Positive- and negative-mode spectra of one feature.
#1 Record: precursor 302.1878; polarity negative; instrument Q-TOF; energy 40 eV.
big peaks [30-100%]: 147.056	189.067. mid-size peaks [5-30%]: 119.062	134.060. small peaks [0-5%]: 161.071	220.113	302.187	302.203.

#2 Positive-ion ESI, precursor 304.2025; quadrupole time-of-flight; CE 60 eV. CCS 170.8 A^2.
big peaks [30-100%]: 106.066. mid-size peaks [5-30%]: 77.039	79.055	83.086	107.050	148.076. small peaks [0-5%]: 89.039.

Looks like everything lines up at 303.1951 from 302.1878 as [M-H]-; 303.1952 from 304.2025 as [M+H]+ neutral.
1. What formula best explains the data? C17H25N3O2
2. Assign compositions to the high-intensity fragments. from the [M+H]+ precursor, 148.076 C9H10NO+, 106.066 C7H8N+, 83.086 C6H11+, 79.055 C6H7+, 77.039 C6H5+
3. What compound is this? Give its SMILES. O=C(C)Nc1cccc(CNC(=O)N(C)CC2CCCC2)c1
